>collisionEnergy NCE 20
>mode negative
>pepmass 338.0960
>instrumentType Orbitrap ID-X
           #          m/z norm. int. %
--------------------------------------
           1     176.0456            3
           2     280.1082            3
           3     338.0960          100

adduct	[M-H]-
neutral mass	339.1041
candidate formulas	C15H15F2N3O4 (+0.6 ppm), C13H17F4N3OS (+1.3 ppm), C18H17N3O2S (-2.6 ppm), C10H16ClF2N7O2 (+3.2 ppm), C26H13N (-4.5 ppm); 39 CHNOPSFCl formulas within 5 ppm
formula	C18H17N3O2S
smiles	c1cc(-c2nc(NC(=O)c3ccc(=O)n(C)c3)sc2C)ccc1C
